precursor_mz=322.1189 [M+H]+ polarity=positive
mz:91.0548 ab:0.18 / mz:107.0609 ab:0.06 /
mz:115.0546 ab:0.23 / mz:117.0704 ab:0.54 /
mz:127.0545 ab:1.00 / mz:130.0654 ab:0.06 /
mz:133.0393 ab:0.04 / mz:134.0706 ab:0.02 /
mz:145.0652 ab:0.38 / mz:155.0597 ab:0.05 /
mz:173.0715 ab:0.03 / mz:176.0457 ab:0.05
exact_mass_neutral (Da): 321.1113. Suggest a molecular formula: C18H15N3O3. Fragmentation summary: 145.0652 C10H9O+; 127.0545 C10H7+; 117.0704 C9H9+; 115.0546 C9H7+; 91.0548 C7H7+. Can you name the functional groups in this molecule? amide, benzene ring. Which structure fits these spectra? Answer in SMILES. O=C(Nc1ccc(-c2noc(=O)[nH]2)cc1)C1CC1c1ccccc1. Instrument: Bruker timsTOF Pro 2. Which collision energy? 40 eV. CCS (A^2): 270.2.
